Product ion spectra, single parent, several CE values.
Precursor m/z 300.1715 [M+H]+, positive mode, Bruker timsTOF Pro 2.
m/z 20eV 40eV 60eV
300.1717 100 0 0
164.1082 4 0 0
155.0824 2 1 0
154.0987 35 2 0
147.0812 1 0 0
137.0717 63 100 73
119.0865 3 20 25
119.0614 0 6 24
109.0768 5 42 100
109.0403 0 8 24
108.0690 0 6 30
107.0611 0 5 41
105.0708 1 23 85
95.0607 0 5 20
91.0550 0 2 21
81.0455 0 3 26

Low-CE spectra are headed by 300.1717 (C17H22N3O2+); high-CE spectra are headed by 109.0768 (C6H9N2+).
- Best-fit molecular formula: C17H21N3O2
- Predicted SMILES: Cc1ccccc1CCC(=O)NC1(c2ncc[nH]2)CCOC1
